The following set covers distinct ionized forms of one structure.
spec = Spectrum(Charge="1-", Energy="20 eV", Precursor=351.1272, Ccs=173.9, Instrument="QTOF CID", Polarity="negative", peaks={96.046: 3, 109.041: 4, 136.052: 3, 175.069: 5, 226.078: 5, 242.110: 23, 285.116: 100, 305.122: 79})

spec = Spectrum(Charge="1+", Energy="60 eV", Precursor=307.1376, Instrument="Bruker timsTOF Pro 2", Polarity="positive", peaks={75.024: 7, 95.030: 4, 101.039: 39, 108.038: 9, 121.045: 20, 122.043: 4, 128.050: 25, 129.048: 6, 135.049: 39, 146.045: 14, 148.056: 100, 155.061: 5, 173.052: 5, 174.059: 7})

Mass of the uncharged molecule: 306.1290 from 351.1272 as [M+HCOO]-; 306.1303 from 307.1376 as [M+H]+.
Q: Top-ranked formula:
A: C15H16F2N4O
Q: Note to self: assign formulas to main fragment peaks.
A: from the [M+H]+ precursor, 129.048 C5H6FN2O+
Q: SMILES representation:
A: NC(=O)C1CC(F)CN1Cc1ccnn1-c1ccc(F)cc1
